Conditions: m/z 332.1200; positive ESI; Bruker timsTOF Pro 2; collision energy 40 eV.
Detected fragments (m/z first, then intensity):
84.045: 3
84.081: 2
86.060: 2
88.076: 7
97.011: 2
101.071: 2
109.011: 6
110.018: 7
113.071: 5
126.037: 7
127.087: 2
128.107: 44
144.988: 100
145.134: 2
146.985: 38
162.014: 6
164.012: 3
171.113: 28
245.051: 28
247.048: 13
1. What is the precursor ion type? [M+H]+
2. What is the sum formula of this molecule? C14H22ClN3O2S
3. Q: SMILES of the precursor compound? CC(CNC(=O)NCCc1ccc(Cl)s1)N1CCOCC1
4. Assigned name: 3-[2-(5-chlorothiophen-2-yl)ethyl]-1-[2-(morpholin-4-yl)propyl]urea
